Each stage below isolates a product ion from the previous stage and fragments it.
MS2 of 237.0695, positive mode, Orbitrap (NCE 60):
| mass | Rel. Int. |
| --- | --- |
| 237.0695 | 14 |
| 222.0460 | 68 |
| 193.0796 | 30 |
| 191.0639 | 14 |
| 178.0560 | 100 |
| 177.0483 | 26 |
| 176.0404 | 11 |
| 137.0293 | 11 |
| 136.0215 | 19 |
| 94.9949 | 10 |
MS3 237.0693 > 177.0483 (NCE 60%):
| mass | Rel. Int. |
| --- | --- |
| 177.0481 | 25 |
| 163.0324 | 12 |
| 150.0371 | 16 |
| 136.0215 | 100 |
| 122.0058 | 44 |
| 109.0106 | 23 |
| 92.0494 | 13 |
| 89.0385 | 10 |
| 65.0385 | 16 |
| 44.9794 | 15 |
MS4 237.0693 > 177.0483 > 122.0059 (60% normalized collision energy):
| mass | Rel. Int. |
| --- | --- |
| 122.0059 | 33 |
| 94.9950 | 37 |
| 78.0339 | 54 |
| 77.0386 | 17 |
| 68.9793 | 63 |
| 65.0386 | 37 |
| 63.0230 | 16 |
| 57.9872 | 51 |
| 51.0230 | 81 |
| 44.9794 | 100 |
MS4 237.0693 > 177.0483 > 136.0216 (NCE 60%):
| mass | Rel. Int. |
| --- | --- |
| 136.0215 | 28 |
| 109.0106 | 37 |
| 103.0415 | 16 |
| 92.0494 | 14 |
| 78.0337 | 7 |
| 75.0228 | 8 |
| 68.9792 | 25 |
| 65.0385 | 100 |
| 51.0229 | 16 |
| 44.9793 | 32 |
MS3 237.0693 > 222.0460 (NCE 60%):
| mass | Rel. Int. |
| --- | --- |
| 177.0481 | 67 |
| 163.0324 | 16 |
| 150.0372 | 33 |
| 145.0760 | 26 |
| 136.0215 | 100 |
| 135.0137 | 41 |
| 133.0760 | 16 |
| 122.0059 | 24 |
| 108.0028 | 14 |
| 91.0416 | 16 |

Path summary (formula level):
C11H13N2O2S+ -(C2H4O2)-> C9H9N2S+ -(C3H5N)-> C6H4NS+
C11H13N2O2S+ -(C2H4O2)-> C9H9N2S+ -(C2H3N)-> C7H6NS+
C11H13N2O2S+ -(CH3)-> C10H10N2O2S+
adduct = [M+H]+
formula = C11H12N2O2S
smiles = c1(C)nc(CC)nc2sc(C(=O)O)c(C)c12
